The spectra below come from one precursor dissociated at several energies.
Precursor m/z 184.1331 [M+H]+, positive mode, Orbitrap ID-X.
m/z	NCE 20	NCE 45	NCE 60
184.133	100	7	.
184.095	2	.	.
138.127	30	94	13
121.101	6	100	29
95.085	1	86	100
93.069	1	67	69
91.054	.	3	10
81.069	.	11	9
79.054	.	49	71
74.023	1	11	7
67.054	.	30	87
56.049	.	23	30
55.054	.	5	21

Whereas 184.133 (C10H18NO2+) is the most intense fragment under gentle conditions, 95.085 (C7H11+) prevails under harsh ones.
- Formula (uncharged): C10H17NO2
- Can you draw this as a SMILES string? O=C(O)C1CCC2CCCCC2N1
